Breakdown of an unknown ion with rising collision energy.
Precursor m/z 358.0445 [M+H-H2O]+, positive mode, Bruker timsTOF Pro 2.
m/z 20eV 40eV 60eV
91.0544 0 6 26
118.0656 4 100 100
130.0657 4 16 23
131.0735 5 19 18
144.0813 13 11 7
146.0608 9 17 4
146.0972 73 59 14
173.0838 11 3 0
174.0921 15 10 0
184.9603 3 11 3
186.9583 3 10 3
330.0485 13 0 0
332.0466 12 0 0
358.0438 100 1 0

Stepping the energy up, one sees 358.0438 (C18H17BrNO2+) lose its lead to 118.0656 (C8H8N+).
{"formula": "C18H18BrNO3", "smiles": "O=C(COc1ccc(Br)cc1CO)N1CCCc2ccccc21", "name": "2-[4-bromo-2-(hydroxymethyl)phenoxy]-1-(1,2,3,4-tetrahydroquinolin-1-yl)ethan-1-one"}
